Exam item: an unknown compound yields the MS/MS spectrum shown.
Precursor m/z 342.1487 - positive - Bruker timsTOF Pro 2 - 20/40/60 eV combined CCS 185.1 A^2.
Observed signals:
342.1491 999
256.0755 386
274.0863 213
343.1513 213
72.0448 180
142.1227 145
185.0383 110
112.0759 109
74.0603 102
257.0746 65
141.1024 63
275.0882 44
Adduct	[M+H]+
Neutral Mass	341.1409
Precursor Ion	C15H24N3O4S+
Fragments	274.0863 C10H16N3O4S+, 257.0746 C14H13N2OS+, 256.0755 C10H14N3O3S+, 142.1227 C8H16NO+, 141.1024 C7H13N2O+, 112.0759 C6H10NO+, 74.0603 C3H8NO+, 72.0448 C3H6NO+
Formula	C15H23N3O4S
Rdbe	6
Groups	amide, tertiary amine, sulfonamide, benzene ring, morpholine
Smiles	c1(NC(=O)CN2CCOCC2(C)CC)ccc(S(N)(=O)=O)cc1
